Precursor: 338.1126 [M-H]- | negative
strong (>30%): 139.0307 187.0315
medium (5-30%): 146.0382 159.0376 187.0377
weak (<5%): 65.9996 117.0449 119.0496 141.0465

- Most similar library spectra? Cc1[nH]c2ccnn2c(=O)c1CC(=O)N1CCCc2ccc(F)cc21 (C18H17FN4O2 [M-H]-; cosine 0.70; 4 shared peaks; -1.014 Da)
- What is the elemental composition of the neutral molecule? C16H16F3N3O2
- Parent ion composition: C16H15F3N3O2-
- Top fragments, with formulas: 139.0307 C9H3N2-
- Putative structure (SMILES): c1(NC(=O)C2CCCOC2)cnn(-c2ccccc2)c1C(F)(F)F
- Instrument: Bruker timsTOF Pro 2
- Collision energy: 60 eV
- Collision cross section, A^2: 177.2
